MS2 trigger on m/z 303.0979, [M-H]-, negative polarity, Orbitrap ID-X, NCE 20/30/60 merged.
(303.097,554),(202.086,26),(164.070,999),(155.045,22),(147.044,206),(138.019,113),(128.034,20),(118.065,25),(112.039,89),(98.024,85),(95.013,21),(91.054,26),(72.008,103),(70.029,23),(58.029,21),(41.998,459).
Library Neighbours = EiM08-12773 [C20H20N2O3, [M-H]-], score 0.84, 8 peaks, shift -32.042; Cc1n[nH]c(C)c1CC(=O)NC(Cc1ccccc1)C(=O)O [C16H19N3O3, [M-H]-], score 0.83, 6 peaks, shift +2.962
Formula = C15H16N2O5
Rdbe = 9
Groups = carboxylic acid, amide, benzene ring
Smiles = c1ccccc1CC(NC(=O)CCc1cc(=O)[nH]o1)C(=O)O
